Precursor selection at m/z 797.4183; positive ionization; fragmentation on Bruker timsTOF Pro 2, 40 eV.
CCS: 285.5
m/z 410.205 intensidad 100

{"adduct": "[2M+Na]+", "formula": "C21H29N3O4", "fragments": "410.205 C21H29N3NaO4+"}
